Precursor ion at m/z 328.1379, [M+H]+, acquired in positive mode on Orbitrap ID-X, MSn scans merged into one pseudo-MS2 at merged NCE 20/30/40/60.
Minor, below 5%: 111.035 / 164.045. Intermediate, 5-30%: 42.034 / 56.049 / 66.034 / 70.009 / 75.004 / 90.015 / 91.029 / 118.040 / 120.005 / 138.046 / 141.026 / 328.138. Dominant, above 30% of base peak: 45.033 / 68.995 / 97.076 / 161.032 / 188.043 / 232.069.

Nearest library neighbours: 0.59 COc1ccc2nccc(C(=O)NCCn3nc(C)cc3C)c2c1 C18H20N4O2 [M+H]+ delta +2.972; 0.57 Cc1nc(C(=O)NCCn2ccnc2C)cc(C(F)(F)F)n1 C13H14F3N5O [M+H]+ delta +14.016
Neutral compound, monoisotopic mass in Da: 327.1307
Possible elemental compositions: C14H16F3N5O (-0.2 ppm), C16H22FNO3S (+0.6 ppm), C14H24F3NS2 (+1.2 ppm), C13H23F2NO4S (-2.9 ppm), C10H23FN5O2PS (+3.7 ppm); 20 CHNOPSFCl formulas within 5 ppm
Composition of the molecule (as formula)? C14H16F3N5O
Which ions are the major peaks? 232.069 C9H9F3N3O+; 188.043 C7H5F3N3+; 68.995 CF3+
Substructures: amide, pyrazole, pyrimidine, trifluoromethyl
SMILES: Cc1cc(C)n(CCNC(=O)c2cc(C(F)(F)F)nc(C)n2)n1
